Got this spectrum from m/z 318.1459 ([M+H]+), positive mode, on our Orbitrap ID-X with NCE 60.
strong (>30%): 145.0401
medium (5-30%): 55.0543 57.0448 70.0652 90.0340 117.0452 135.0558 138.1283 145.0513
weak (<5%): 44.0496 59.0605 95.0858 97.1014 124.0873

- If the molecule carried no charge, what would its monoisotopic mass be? 317.1376
- Formula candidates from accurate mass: C9H16F5N7 (-0.4 ppm), C12H26F2NO2PS (-1.2 ppm), C16H19N3O4 (+3.4 ppm); 20 CHNOPSFCl formulas within 5 ppm
- Best-fit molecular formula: C16H19N3O4
- Which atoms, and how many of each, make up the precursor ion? C16H20N3O4+
- Main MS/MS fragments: 145.0401 C8H5N2O+, 117.0452 C7H5N2+, 90.0340 C6H4N+, 70.0652 C4H8N+, 55.0543 C4H7+
